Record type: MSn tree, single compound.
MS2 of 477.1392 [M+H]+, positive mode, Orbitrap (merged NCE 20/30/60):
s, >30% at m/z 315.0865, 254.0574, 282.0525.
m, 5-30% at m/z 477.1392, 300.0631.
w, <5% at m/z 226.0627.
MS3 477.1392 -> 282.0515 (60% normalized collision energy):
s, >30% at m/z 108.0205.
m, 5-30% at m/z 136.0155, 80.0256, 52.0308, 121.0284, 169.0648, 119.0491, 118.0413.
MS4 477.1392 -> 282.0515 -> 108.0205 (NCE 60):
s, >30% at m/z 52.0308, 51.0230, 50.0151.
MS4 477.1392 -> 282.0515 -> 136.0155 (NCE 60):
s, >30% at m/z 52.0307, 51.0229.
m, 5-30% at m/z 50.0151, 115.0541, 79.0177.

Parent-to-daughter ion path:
C23H25O11+ -(C7H15O6)-> C16H10O5+ -(C10H6O3)-> C6H4O2+
1. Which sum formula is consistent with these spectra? C23H24O11
2. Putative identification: Cirsimarin
3. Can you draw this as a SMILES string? COc1cc2oc(-c3ccc(OC4OC(CO)C(O)C(O)C4O)cc3)cc(=O)c2c(O)c1OC
4. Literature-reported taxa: Microtea debilis, Cirsium rhinoceros and others
